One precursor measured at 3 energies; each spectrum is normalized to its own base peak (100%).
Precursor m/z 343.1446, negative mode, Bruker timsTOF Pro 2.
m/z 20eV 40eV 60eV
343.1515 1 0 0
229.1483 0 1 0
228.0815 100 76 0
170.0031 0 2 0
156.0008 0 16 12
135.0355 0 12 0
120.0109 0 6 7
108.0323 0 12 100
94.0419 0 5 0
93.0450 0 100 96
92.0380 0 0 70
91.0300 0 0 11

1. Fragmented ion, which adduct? [M-H]-
2. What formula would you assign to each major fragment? 228.0815 C9H14N3O2S-, 156.0008 C5H4N2O2S-, 93.0450 C5H5N2-, 92.0380 C5H4N2-, 91.0300 C5H3N2-
3. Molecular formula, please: C14H24N4O4S
4. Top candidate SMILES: CCC(CO)NC(=O)Nc1ccc(S(=O)(=O)NC(C)(C)C)cn1
